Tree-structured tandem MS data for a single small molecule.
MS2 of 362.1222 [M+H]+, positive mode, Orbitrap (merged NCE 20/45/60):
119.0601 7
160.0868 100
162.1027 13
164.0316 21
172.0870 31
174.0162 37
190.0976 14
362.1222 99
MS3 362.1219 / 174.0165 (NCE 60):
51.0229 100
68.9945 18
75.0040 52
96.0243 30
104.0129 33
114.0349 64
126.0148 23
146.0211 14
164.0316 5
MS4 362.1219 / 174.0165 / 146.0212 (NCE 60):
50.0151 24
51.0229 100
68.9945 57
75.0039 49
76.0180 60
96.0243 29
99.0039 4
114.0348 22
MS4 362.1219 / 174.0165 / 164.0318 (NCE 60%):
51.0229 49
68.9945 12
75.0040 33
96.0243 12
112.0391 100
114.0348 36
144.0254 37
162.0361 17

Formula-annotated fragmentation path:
C17H15F3N5O+, minus C10H12N4 gives C7H3F3NO+, minus CO gives C6H3F3N+
Formula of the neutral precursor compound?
C17H14F3N5O
Elucidated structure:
n1cc(C(=O)N2CCc3c(cnc4cc(C)nn34)C2)ccc1C(F)(F)F
